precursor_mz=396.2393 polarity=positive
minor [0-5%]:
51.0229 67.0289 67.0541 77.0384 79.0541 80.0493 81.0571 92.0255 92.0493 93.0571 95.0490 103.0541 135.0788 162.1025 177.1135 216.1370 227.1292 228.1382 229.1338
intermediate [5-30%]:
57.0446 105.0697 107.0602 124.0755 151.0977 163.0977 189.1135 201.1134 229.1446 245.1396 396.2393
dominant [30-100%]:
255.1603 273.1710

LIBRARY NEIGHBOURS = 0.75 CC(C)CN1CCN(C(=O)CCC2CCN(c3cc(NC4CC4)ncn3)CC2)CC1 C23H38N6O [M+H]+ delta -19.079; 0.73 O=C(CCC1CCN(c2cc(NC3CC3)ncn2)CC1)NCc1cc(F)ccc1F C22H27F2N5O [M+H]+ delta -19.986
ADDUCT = [M+H]+
NEUTRAL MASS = 395.2321
FORMULA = C22H29N5O2
FRAGMENTS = 273.1710 C15H21N4O+; 255.1603 C15H19N4+; 245.1396 C13H17N4O+; 229.1446 C13H17N4+; 163.0977 C8H11N4+; 151.0977 C7H11N4+; 124.0755 C7H10NO+; 105.0697 C8H9+
SMILES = COc1cccc(NC(=O)CCC2CCN(c3cc(NC4CC4)ncn3)CC2)c1
INSTRUMENT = Orbitrap ID-X, MSn scans merged into one pseudo-MS2
COLLISION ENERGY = merged NCE 20/40/45/60
